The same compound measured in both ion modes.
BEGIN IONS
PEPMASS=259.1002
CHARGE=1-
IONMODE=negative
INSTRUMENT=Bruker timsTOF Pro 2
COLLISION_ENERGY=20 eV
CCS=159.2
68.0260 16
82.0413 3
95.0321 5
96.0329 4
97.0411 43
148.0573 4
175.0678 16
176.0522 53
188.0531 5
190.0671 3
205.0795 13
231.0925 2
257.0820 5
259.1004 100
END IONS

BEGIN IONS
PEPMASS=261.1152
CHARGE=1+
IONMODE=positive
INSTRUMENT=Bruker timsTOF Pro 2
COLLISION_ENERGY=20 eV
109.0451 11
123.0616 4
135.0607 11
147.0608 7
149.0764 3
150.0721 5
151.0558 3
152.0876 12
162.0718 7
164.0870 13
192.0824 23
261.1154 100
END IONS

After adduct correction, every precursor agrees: 260.1075 from 259.1002 as [M-H]-; 260.1079 from 261.1152 as [M+H]+.
Give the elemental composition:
C13H13FN4O
Assign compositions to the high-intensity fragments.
from the [M+H]+ precursor, 192.0824 C11H11FNO+; 164.0870 C10H11FN+; 152.0876 C9H11FN+; 135.0607 C9H8F+; 109.0451 C7H6F+
Putative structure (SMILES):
O=C(Cn1ccnn1)NC1(c2cccc(F)c2)CC1
